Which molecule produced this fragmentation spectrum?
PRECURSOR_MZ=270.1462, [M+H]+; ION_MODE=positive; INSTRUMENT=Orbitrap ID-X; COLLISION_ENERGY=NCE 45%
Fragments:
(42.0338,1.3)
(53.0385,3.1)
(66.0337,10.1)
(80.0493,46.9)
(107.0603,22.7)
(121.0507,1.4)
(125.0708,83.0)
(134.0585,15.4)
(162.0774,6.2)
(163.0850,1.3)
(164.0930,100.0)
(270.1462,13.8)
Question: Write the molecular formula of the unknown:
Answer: C13H15N7
Question: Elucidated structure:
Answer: Cc1cnc(Cn2cnc3c(N(C)C)ncnc32)cn1
